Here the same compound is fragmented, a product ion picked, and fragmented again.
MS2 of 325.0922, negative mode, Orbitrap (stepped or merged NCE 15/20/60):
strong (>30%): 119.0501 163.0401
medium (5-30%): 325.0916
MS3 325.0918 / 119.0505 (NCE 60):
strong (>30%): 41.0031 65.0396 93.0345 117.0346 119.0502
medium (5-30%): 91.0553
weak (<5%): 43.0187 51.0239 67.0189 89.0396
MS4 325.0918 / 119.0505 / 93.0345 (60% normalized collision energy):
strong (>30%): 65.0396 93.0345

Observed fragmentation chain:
C15H17O8-, minus C7H10O7 gives C8H7O-, minus C2H2 gives C6H5O-
{"adduct": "[M-H]-", "formula": "C15H18O8", "smiles": "O=C(O)C=Cc1ccccc1OC1OC(CO)C(O)C(O)C1O", "name": "Melilotoside"}
